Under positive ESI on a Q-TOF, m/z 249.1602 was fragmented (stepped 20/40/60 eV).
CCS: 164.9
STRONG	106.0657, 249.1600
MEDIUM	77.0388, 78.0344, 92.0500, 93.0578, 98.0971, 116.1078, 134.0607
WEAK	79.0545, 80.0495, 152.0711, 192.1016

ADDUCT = [M+H]+
PRECURSOR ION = C14H21N2O2+
FRAGMENTS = 134.0607 C8H8NO+, 116.1078 C6H14NO+, 106.0657 C7H8N+, 98.0971 C6H12N+, 93.0578 C6H7N+, 92.0500 C6H6N+, 78.0344 C5H4N+, 77.0388 C6H5+
FORMULA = C14H20N2O2
SMILES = CC1CN(C(=O)CCc2cccnc2)CC(C)O1
NAME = 1-(2,6-dimethylmorpholin-4-yl)-3-(pyridin-3-yl)propan-1-one
